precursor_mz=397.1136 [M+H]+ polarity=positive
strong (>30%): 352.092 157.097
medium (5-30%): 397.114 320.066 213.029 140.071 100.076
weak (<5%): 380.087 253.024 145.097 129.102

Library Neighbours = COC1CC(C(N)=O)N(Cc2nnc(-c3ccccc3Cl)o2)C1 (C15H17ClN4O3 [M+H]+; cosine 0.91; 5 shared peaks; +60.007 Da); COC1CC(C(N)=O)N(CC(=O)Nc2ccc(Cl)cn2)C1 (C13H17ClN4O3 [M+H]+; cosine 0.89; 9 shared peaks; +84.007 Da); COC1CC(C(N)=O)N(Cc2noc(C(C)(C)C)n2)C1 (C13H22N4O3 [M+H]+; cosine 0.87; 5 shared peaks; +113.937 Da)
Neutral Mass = 396.1068
Candidate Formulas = C17H18F2N4O3S (-1.1 ppm), C18H11F3N8 (+1.1 ppm), C11H18ClFN8O5 (-2.4 ppm), C13H20F4O9 (+5.0 ppm); 97 CHNOPSFCl formulas within 5 ppm
Formula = C17H18F2N4O3S
Fragments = 352.092 C16H16F2N3O2S+; 320.066 C15H12F2N3OS+; 157.097 C7H13N2O2+; 140.071 C7H10NO2+; 100.076 C5H10NO+
Smiles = COC1CC(C(N)=O)N(CC(=O)Nc2nc(-c3ccc(F)c(F)c3)cs2)C1
Instrument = Orbitrap ID-X
Collision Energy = NCE 20
